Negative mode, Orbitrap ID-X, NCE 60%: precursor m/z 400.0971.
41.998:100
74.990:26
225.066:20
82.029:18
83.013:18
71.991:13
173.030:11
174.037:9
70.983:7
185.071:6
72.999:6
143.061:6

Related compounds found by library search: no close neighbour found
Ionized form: [M-H]-
Formulas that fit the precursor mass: C19H19N3O5S (-0.4 ppm), C10H24ClF3N5O2PS (+3.7 ppm), C11H23F3NO9P (-4.7 ppm); 89 CHNOPSFCl formulas within 5 ppm
Determine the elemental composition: C19H19N3O5S
Exercise: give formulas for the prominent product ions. 225.066 C13H9N2O2-; 185.071 C11H9N2O-; 83.013 C4H3O2-; 82.029 C4H4NO-; 72.999 C2H3NS-; 71.991 C2H2NS-; 70.983 C2HNS-; 41.998 CNO-
Identify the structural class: Organic acids and derivatives > Carboxylic acids and derivatives > Amino acids, peptides, and analogues
Any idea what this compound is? oxacillin
Q: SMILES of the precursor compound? Cc1onc(-c2ccccc2)c1C(=O)NC1C(=O)N2C1SC(C)(C)C2C(=O)O
